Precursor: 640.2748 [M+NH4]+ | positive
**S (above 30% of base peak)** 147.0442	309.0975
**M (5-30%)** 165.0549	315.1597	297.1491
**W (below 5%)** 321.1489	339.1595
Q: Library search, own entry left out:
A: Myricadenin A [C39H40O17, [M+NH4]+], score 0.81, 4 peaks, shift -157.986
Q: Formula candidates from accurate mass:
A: C34H38O11 (-0.7 ppm), C30H36FN8O2PS (+1.0 ppm), C27H41ClF6N2O3S (-3.4 ppm); 386 CHNOPSFCl formulas within 5 ppm
Q: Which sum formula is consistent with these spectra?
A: C34H38O11
Q: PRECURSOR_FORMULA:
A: C34H42NO11+
Q: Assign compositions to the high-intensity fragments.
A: 315.1597 C19H23O4+, 309.0975 C15H17O7+, 297.1491 C19H21O3+, 165.0549 C9H9O3+, 147.0442 C9H7O2+
Q: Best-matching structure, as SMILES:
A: c1cc(O)ccc1C=CC(=O)OCC1OC(OC(CCc2ccc(O)cc2)CC(=O)CCc2ccc(O)cc2)C(O)C(O)C1O
Q: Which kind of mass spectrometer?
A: Orbitrap ID-X
Q: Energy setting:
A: 15% (normalized)
